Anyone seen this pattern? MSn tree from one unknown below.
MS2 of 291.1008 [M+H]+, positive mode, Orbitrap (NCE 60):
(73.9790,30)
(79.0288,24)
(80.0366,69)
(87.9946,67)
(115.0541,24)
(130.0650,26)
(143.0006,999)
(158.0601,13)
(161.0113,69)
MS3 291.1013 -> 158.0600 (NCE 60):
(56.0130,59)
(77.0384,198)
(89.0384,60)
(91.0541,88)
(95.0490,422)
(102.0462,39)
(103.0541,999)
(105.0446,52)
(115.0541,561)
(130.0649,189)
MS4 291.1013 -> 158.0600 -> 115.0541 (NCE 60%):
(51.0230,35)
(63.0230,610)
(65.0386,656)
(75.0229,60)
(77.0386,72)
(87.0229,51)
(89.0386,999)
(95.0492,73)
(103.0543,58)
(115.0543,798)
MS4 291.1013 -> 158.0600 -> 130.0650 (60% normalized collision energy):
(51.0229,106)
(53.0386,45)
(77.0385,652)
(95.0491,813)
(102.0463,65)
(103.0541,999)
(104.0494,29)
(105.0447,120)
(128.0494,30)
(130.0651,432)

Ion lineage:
C14H16ClN4O+ -(C4H8ClN3)-> C10H8NO+ -(CHNO)-> C9H7+
C14H16ClN4O+ -(C4H8ClN3)-> C10H8NO+ -(CO)-> C9H8N+
FORMULA	C14H15ClN4O
SMILES	Cn1ncc(Cl)c1C(=O)NC1Cc2ccccc2C1N
